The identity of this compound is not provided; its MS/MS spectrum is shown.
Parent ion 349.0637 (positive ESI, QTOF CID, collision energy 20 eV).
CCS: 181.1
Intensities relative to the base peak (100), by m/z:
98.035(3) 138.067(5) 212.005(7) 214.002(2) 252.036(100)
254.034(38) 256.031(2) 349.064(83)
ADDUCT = [M+H]+
PRECURSOR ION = C14H14ClN6OS+
FORMULA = C14H13ClN6OS
RDBE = 11
SMILES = C=CCn1c(SCc2nc(=O)[nH][nH]2)nnc1-c1cccc(Cl)c1
